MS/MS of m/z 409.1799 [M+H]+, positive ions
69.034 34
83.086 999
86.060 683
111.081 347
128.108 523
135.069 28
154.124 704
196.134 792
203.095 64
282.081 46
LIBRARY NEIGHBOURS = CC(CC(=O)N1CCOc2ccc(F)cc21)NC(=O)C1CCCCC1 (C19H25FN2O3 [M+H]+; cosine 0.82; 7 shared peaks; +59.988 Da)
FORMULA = C20H28N2O5S
FRAGMENTS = 196.134 C11H18NO2+; 154.124 C9H16NO+; 83.086 C6H11+
GROUPS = amide; sulfone; benzene ring
SMILES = C1CCCCC1C(=O)NC(C)CC(=O)N1CCOc2ccc(S(C)(=O)=O)cc21
INSTRUMENT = Bruker timsTOF Pro 2
COLLISION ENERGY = 40 eV
CCS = 202.2
